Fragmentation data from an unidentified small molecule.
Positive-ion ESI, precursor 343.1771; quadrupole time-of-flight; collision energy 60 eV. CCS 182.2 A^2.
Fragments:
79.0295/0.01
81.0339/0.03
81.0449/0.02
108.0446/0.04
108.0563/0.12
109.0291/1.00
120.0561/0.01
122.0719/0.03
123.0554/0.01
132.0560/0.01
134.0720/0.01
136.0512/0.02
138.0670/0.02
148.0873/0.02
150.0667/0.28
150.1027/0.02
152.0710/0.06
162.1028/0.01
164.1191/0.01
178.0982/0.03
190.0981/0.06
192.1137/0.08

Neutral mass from [M+H]+: 343.1771 - 1.0073 = 342.1698 Da.
Candidate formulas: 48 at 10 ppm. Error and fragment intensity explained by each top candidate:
C11H22N10OS -0.2 ppm, 100%
C15H23FN4O4 -1.5 ppm, 100%
C18H22N4O3 +1.8 ppm, 100%
C16H27N2O4P -3.0 ppm, 100%
Candidate C18H22N4O3 preferred (+1.8 ppm, RDBE 10); candidates such as C11H22N10OS achieve the same coverage only with more heteroatom kinds.
With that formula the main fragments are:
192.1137 C10H14N3O+, loss of C8H9NO2
190.0981 C10H12N3O+, loss of C8H11NO2
152.0710 C8H10NO2+, loss of C10H13N3O
150.0667 C7H8N3O+, loss of C11H15NO2
122.0719 C6H8N3+, loss of C12H15NO3
109.0291 C6H5O2+, loss of C12H18N4O
108.0563 C5H6N3+, loss of C13H17NO3
108.0446 C6H6NO+, loss of C12H17N3O2
Explained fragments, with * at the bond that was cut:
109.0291 *C(=O)c1occc1C
Compound: Cc1ccoc1C(=O)N1CCOC(c2ccnc(N3CCCC3)n2)C1; Formula: C18H22N4O3
